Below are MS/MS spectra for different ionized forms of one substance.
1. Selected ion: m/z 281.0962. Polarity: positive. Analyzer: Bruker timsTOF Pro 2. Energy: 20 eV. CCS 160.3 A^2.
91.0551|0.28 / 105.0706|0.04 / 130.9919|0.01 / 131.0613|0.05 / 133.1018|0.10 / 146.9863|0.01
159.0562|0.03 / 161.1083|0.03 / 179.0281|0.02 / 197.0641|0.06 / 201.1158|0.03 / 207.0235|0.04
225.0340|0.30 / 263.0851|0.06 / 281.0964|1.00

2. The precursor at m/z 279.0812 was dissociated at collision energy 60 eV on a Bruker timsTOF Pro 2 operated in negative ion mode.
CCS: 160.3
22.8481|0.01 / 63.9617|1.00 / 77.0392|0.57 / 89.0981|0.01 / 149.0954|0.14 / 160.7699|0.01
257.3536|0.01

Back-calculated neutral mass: 280.0889 from 281.0962 as [M+H]+, 280.0885 from 279.0812 as [M-H]-.
- Candidate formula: C13H16N2O3S
- Key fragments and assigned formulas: from the [M-H]- precursor, 77.0392 C6H5-; 63.9617 O2S-
- Identify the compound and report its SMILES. O=S(=O)(Nc1ccon1)c1ccccc1C(C)(C)C
